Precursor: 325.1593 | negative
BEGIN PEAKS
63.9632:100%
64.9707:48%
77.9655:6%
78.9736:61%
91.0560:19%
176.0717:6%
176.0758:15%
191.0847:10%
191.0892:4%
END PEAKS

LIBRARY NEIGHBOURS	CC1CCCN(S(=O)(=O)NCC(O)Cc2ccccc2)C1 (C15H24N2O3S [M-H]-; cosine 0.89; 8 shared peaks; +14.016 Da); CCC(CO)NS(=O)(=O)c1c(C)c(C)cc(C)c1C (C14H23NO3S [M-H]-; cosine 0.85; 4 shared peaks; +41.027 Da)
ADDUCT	[M-H]-
NEUTRAL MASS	326.1664
FORMULA	C16H26N2O3S
PRECURSOR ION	C16H25N2O3S-
FRAGMENTS	78.9736 HNO2S-, 64.9707 HO2S-, 63.9632 O2S-
NAME	1-{[(3,5-dimethylpiperidin-1-yl)sulfonyl]amino}-3-phenylpropan-2-ol
SMILES	CC1CC(C)CN(S(=O)(=O)NCC(O)Cc2ccccc2)C1
INSTRUMENT	Bruker timsTOF Pro 2
COLLISION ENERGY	60 eV
CCS	181.5
